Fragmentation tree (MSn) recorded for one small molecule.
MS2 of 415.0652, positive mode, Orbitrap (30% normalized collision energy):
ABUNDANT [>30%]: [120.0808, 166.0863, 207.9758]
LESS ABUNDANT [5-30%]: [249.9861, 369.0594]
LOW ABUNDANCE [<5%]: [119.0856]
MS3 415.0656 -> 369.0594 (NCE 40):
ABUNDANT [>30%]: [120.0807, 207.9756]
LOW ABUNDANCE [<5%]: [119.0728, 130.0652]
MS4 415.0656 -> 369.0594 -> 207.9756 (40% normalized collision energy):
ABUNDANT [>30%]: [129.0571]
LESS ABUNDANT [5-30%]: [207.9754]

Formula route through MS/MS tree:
C20H20BrN2O3+ -(CH2O2)-> C19H18BrN2O+ -(C10H11NO)-> C9H7BrN+
PRECURSOR_TYPE: [M+H]+. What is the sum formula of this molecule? C20H19BrN2O3. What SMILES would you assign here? O=C(CCn1ccc2c(Br)cccc21)NC(Cc1ccccc1)C(=O)O.
